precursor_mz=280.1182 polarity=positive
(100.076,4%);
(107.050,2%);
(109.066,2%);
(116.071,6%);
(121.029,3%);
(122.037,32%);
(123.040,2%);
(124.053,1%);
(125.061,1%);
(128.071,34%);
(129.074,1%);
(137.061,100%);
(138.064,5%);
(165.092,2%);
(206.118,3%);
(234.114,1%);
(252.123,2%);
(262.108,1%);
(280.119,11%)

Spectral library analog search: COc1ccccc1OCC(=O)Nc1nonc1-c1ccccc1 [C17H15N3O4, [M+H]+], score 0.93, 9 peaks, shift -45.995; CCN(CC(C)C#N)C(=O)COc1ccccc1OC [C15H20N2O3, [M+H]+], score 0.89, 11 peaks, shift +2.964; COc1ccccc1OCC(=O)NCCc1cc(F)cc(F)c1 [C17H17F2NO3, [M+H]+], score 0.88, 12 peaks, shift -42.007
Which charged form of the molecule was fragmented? [M+H]+
Deduce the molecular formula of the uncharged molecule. C14H17NO5
Fragmentation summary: 137.061 C8H9O2+; 128.071 C6H10NO2+; 122.037 C7H6O2+; 116.071 C5H10NO2+; 100.076 C5H10NO+
Connectivity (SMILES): O=C(COc1ccccc1OC)N(CC(=O)O)C1CC1
Instrument: Bruker timsTOF Pro 2
CE: 20 eV
CCS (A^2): 161.1
